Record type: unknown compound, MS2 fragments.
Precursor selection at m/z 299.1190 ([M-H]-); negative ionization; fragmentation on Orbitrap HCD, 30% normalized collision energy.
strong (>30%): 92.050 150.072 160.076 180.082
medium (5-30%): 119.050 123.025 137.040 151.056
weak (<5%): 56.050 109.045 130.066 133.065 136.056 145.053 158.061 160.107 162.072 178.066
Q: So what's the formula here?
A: C17H17FN2O2
Q: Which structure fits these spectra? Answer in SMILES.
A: O=C(Nc1ccccc1)N1CCOC(c2ccc(F)cc2)C1
